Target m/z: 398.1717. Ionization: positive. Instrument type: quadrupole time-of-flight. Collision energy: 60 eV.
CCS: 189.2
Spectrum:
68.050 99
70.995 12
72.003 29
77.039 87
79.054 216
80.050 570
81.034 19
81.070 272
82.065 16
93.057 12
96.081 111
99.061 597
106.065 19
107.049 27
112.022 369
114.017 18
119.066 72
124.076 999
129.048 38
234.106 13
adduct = [M+H]+
neutral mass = 397.1636
precursor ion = C19H26F2N3O2S+
fragments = 124.076 C7H10NO+; 99.061 C6H8F+; 80.050 C5H6N+
formula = C19H25F2N3O2S
rdbe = 8
groups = amide; pyrrolidine; thiazole
smiles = Cc1csc(CNC(=O)C2CC3CCC2N3C(=O)C2CCC(F)(F)CC2)n1
